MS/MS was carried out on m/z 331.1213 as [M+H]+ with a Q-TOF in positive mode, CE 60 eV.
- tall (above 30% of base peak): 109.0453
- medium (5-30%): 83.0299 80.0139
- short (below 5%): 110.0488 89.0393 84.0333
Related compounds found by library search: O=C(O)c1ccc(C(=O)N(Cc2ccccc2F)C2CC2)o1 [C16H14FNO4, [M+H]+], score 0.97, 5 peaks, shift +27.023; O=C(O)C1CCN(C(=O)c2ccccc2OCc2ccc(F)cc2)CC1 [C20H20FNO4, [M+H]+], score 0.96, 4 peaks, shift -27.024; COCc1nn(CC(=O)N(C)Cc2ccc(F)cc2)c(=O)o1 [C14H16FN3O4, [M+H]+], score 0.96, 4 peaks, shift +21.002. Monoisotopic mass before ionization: 330.1128. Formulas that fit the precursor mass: C18H19ClN2O2 (+1.6 ppm), C8H17ClF2N8O2 (+2.8 ppm), C16H15FN4O3 (+3.7 ppm), C12H21ClF2N2O4 (-5.4 ppm), C12H26O6S2 (-9.3 ppm); 65 CHNOPSFCl formulas within 10 ppm. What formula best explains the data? C16H15FN4O3. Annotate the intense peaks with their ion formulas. 109.0453 C7H6F+. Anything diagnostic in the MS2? 109.0453 = fluorobenzyl. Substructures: amide; nitrile; benzene ring; pyrimidine; aryl fluoride. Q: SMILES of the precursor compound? Cc1c(C#N)c(=O)n(CC(=O)NCc2ccc(F)cc2)c(=O)n1C.
